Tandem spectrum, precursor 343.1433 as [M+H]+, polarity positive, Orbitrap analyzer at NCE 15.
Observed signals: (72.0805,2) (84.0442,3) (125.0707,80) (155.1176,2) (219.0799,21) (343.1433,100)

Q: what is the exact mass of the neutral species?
342.1362
Q: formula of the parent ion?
C14H23N4O4S+
What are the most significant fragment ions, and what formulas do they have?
219.0799 C8H15N2O3S+, 125.0707 C6H9N2O+, 84.0442 C4H6NO+
Calculated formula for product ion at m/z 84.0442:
C4H6NO+
Mass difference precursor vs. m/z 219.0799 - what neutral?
C6H8N2O
Candidate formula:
C14H22N4O4S
Number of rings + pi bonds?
6
What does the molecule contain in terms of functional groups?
sulfonamide; morpholine; pyrrolidine; pyrimidine
Output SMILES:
C1CN(S(=O)(=O)N2CCC(Oc3cc(C)nc(C)n3)C2)CCO1
Structure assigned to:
4-({3-[(2,6-dimethylpyrimidin-4-yl)oxy]pyrrolidin-1-yl}sulfonyl)morpholine
